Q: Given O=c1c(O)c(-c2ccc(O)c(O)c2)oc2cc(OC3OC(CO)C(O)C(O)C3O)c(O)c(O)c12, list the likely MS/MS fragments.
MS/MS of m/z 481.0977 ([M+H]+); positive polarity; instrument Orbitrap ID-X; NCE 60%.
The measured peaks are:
abundant (> 30 %):
319.045
less abundant (5–30 %):
121.028; 137.023; 153.018; 169.013; 181.013; 199.039; 217.050; 245.045; 263.055; 273.040; 301.035
low abundance (≤ 5 %):
85.028; 185.008; 189.055; 227.034
